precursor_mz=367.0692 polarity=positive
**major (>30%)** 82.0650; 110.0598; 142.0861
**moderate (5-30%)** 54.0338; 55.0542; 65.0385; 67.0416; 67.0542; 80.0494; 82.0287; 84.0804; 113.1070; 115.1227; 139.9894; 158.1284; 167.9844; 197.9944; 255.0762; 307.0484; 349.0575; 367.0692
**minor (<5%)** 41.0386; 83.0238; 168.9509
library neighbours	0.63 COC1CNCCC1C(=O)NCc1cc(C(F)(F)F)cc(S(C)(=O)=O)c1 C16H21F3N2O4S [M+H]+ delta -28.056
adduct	[M+H]+
neutral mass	366.0619
candidate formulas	C16H15ClN2O6 (+0.2 ppm), C13H18O10S (-0.4 ppm), C13H20FN2O3PS2 (-4.9 ppm), C16H18Cl2F2O3 (+5.0 ppm); 80 CHNOPSFCl formulas within 5 ppm
formula	C16H15ClN2O6
fragments	142.0861 C7H12NO2+, 110.0598 C6H8NO+, 82.0650 C5H8N+
smiles	c1c(Cl)c(N2C(=O)C3CC(C(=O)OC)CCN3C2=O)cc2c1OCO2
instrument	Orbitrap ID-X, MSn scans merged into one pseudo-MS2
collision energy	merged NCE 20/30/40/60
